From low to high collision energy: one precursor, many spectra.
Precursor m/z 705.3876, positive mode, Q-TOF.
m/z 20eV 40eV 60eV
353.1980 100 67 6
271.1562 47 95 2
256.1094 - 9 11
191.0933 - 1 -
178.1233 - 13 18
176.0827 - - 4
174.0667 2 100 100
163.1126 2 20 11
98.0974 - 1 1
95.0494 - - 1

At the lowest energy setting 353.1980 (C20H25N4O2+) is the base peak; at the highest, 174.0667 (C9H8N3O+) is.
ADDUCT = [2M+H]+
FORMULA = C20H24N4O2
SMILES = c1nc2c(cc1C(=O)N1CCC(C)CC1c1ccc(C)o1)c(C)nn2C
NAME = 1-{1,3-dimethyl-1H-pyrazolo[3,4-b]pyridine-5-carbonyl}-4-methyl-2-(5-methylfuran-2-yl)piperidine
